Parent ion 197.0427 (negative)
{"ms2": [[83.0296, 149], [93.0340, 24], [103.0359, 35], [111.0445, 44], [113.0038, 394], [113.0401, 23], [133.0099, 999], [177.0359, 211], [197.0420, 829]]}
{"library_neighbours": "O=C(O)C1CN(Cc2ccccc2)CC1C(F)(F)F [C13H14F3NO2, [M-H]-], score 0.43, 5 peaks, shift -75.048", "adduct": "[M-H]-", "formula": "C7H9F3O3", "precursor_ion": "C7H8F3O3-", "smiles": "CC1OCC(C(F)(F)F)C1C(=O)O", "instrument": "Orbitrap ID-X", "collision_energy": "20% (normalized)"}
